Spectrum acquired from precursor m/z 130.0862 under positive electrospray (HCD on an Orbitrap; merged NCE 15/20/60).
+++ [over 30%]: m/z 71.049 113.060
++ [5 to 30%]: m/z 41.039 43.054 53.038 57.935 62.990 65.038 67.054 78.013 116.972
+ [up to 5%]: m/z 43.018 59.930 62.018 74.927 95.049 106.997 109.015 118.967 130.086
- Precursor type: [M+H]+
- Which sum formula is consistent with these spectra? C6H11NO2
- Exam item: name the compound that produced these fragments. vigabatrin
- Enter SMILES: C(CC(N)C=C)C(=O)O
